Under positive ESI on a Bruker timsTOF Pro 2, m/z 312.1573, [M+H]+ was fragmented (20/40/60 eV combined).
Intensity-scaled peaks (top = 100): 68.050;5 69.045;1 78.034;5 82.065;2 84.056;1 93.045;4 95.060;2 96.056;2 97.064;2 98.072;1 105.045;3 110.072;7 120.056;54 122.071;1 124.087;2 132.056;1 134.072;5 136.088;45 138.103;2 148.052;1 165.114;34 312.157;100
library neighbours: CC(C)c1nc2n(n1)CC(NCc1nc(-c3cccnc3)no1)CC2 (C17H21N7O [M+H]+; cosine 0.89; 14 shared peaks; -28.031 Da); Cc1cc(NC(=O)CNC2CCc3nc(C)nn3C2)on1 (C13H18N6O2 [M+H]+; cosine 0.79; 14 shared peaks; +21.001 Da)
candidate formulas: C15H17N7O (+1.8 ppm), C11H22FN3O6 (+2.4 ppm), C13H27FNO2PS (+5.2 ppm), C11H23ClFN5O2 (-7.7 ppm); 31 CHNOPSFCl formulas within 10 ppm
formula: C15H17N7O
smiles: Cc1nc2n(n1)CC(NCc1nc(-c3cccnc3)no1)CC2
